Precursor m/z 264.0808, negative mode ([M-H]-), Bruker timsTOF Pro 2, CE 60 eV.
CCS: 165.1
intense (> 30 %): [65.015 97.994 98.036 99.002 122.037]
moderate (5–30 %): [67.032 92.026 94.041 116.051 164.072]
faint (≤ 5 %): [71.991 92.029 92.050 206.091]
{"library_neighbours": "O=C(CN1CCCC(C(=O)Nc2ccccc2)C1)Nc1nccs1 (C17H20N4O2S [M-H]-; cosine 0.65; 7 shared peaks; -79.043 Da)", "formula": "C12H15N3O2S", "smiles": "O=C(CNC(=O)C1CCC2CC21)Nc1nccs1", "name": "rac-2-{[(1R,2S,5S)-bicyclo[3.1.0]hexan-2-yl]formamido}-N-(1,3-thiazol-2-yl)acetamide"}
